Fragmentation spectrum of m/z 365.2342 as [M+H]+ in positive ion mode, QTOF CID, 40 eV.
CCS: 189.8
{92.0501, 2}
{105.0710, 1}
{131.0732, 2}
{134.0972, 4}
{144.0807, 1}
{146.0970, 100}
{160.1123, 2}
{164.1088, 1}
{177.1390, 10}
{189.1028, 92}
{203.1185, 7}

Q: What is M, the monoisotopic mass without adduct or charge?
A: 364.2263
Q: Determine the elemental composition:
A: C22H28N4O
Q: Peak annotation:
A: 203.1185 C12H15N2O+; 189.1028 C11H13N2O+; 177.1390 C11H17N2+; 146.0970 C10H12N+; 134.0972 C9H12N+
Q: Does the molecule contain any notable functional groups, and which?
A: urea; pyridine; piperidine
Q: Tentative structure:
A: O=C(NCc1ccc2c(n1)CCCC2)N1CCC(Cc2cccnc2)CC1
Q: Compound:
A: 4-[(pyridin-3-yl)methyl]-N-[(5,6,7,8-tetrahydroquinolin-2-yl)methyl]piperidine-1-carboxamide
